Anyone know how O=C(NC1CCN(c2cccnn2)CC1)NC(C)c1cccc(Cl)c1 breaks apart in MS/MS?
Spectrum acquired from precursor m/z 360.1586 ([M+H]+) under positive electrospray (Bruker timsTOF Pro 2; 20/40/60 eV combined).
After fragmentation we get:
> 77.039 3 C6H5+
> 81.045 5 C4H5N2+
> 103.054 8 C8H7+
> 108.056 42 C5H6N3+
> 134.072 12 C7H8N3+
> 139.031 10 C8H8Cl+
> 162.103 19 C9H12N3+
> 179.129 10 C9H15N4+
> 205.109 100 C10H13N4O+
> 360.159 19 C18H23ClN5O+
CCS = 263.8
